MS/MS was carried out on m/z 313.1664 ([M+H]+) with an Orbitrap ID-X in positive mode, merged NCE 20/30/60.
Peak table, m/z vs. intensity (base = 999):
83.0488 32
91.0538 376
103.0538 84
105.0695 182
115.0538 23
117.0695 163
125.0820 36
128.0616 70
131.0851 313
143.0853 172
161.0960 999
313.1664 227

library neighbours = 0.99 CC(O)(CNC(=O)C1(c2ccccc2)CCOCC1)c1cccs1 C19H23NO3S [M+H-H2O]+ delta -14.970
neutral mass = 312.1586
formula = C17H20N4O2
smiles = O=C(N1CC(n2nccn2)C1)C1(c2ccccc2)CCOCC1
